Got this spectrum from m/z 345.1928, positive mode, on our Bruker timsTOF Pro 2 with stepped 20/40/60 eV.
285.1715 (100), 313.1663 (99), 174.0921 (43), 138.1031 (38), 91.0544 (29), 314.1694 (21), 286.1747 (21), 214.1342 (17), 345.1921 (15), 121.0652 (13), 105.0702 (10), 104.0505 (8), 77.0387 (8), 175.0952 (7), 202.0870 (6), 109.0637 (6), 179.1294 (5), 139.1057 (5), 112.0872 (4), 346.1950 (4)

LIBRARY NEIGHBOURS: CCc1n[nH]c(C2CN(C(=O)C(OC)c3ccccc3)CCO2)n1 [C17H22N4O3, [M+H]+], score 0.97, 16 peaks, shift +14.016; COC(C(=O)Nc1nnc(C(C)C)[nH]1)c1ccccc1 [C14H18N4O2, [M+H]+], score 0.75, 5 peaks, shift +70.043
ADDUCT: [M+H]+
NEUTRAL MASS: 344.1848
FORMULA: C18H24N4O3
FRAGMENTS: 313.1663 C17H21N4O2+; 285.1715 C16H21N4O+; 174.0921 C11H12NO+; 138.1031 C7H12N3+; 121.0652 C8H9O+; 105.0702 C8H9+; 104.0505 C7H6N+; 91.0544 C7H7+
NEUTRAL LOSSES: CH4O (methanol) to 313.1663
DIAGNOSTIC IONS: 91.0544 = benzyl/tropylium, 77.0387 = phenyl
SMILES: CCCc1n[nH]c(C2CN(C(=O)C(OC)c3ccccc3)CCO2)n1
NAME: 2-methoxy-2-phenyl-1-[2-(3-propyl-1H-1,2,4-triazol-5-yl)morpholin-4-yl]ethan-1-one
